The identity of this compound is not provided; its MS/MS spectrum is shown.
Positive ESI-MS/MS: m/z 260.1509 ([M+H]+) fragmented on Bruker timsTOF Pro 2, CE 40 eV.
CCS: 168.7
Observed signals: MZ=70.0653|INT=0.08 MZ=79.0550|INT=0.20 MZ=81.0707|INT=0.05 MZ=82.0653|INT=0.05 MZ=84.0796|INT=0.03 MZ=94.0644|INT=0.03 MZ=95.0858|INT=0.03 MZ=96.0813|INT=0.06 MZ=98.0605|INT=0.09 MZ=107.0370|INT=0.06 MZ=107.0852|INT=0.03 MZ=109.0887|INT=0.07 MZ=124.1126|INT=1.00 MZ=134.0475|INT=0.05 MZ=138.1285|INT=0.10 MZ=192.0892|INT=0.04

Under [M+H]+, neutral M equals 260.1509 - 1.0073 = 259.1436 Da.
8 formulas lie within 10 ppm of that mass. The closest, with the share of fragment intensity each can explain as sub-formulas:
C13H17N5O +1.2 ppm, 98%
C10H18FN5O2 -3.2 ppm, 96%
C11H22N3O2P -5.2 ppm, 98%
C12H22ClN3O -5.9 ppm, 98%
Coverage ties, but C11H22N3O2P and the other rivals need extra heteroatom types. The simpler C13H17N5O is right (+1.2 ppm; RDBE 8).
Taking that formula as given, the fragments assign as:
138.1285 C9H16N+, loss of C4H2N4O
124.1126 C8H14N+, loss of C5H4N4O
109.0887 C7H11N+, loss of C6H7N4O
107.0370 C4H3N4+, loss of C9H15NO
98.0605 C5H8NO+, loss of C8H10N4
96.0813 C6H10N+, loss of C7H8N4O
82.0653 C5H8N+, loss of C8H10N4O
79.0550 C6H7+, loss of C7H11N5O
70.0653 C4H8N+, loss of C9H10N4O
Here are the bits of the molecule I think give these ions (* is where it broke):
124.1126 *N(C1CCCC1)C1CC1
107.0370 *Cn1cnc(C#N)n1
98.0605 *CC(=O)N(*)C1CC1
82.0653 *N(*)C1CCCC1
Identified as N#Cc1ncn(CC(=O)N(C2CCCC2)C2CC2)n1 (molecular formula C13H17N5O).
